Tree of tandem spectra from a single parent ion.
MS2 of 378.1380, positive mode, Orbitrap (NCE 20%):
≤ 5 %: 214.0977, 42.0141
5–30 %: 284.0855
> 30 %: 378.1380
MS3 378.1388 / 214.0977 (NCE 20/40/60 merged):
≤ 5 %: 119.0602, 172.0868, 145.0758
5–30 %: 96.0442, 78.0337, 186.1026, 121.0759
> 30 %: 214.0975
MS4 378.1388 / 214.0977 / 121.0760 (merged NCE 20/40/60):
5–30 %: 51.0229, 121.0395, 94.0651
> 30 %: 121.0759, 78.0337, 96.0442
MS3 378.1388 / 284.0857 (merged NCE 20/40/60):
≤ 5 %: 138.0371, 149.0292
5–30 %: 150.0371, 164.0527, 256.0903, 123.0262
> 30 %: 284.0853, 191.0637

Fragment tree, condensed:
C20H20N5OS+, minus C8H8N2S gives C12H12N3O+
Q: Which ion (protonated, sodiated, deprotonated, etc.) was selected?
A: [M+H]+
Q: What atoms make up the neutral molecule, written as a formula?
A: C20H19N5OS
Q: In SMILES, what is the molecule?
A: Cc1cccc2sc(N3CCN(c4cc(=O)n5ccccc5n4)CC3)nc12
